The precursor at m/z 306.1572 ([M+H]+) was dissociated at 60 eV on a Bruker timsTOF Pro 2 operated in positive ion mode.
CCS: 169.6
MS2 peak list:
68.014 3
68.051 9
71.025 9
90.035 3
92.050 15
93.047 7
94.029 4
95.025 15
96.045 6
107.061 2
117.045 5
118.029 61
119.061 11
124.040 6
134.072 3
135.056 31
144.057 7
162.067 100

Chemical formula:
C14H19N5O3
Predicted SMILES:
CCOc1cc(N2CC(OC)CC2c2nnc(C)o2)ncn1
Assigned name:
4-ethoxy-6-[(2R,4R)-4-methoxy-2-(5-methyl-1,3,4-oxadiazol-2-yl)pyrrolidin-1-yl]pyrimidine
